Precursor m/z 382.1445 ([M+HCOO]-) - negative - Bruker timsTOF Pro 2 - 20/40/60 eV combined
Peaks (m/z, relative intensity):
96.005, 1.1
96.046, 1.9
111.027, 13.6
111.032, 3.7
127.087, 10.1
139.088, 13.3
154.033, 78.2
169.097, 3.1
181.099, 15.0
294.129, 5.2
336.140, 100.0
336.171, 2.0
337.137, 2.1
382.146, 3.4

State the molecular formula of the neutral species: C16H23N3O3S. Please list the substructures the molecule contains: amide, piperazine, thiophene. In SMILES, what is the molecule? CC(=O)N1CCN(C(=O)CCNC(=O)CCc2ccsc2)CC1. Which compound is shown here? N-[3-(4-acetylpiperazin-1-yl)-3-oxopropyl]-3-(thiophen-3-yl)propanamide.
